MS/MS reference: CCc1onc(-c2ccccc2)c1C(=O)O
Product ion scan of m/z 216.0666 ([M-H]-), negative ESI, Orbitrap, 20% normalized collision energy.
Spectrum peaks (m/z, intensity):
# above 30% of base peak
96.0451 [C5H6NO-],172.0766 [C11H10NO-]
# 5-30%
69.0342,116.0503 [C8H6N-],157.0531 [C10H7NO-]
# below 5%
115.0426 [C8H5N-],131.0501,216.0668 [C12H10NO3-]
